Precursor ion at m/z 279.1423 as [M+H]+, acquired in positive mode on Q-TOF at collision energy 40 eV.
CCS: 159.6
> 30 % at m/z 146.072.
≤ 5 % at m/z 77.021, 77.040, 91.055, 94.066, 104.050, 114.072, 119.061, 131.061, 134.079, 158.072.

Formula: C14H16F2N4
Name: [1-(2,2-difluorocyclopropyl)ethyl][(4-phenyl-4H-1,2,4-triazol-3-yl)methyl]amine
Smiles: CC(NCc1nncn1-c1ccccc1)C1CC1(F)F
